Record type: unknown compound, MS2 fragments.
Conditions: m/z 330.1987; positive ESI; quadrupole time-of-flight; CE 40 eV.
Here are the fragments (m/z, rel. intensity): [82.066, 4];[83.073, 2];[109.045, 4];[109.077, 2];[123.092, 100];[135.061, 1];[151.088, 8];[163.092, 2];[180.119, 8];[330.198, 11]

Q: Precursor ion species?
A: [M+H]+
Q: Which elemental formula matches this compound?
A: C19H24FN3O
Q: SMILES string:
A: Cc1nn(C)c(C)c1CC(=O)N1CCCC1Cc1cccc(F)c1
